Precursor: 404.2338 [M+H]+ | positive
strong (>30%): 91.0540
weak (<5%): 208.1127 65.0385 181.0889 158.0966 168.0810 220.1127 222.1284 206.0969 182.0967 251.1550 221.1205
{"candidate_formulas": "C25H29N3O2 (+1.4 ppm), C24H34ClNO2 (-3.2 ppm), C13H33N5O9 (-3.2 ppm), C15H36ClFN5O2P (-3.5 ppm); 31 CHNOPSFCl formulas within 5 ppm", "formula": "C25H29N3O2", "fragments": "208.1127 C15H14N+; 181.0889 C13H11N+; 91.0540 C7H7+; 65.0385 C5H5+", "diagnostic_ions": "91.0540 = benzyl/tropylium", "rdbe": "13", "class": "Indoloquinolines", "smiles": "CN1CC(CNC(=O)OCc2ccccc2)CC2c3cccc4c3c(cn4C)CC21", "name": "metergoline", "instrument": "Orbitrap ID-X", "collision_energy": "NCE 60"}
